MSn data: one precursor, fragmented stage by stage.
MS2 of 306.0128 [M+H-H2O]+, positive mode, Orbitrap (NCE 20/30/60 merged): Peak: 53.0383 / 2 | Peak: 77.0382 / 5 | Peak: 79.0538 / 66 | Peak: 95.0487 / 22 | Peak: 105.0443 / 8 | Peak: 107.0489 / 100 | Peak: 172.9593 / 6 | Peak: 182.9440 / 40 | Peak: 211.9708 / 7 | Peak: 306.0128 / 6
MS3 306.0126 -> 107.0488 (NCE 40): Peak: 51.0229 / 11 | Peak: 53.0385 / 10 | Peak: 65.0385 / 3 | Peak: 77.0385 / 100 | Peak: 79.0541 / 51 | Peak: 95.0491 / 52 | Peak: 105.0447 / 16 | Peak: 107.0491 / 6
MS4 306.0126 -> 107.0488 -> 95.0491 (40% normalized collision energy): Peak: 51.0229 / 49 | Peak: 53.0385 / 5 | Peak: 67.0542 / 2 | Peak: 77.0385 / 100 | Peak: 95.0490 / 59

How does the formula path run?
C14H13BrNO2+ -(C7H6BrNO)-> C7H7O+ -(C)-> C6H7O+
FORMULA	C14H14BrNO3
SMILES	O=C(NCCC(O)c1ccoc1)c1cccc(Br)c1
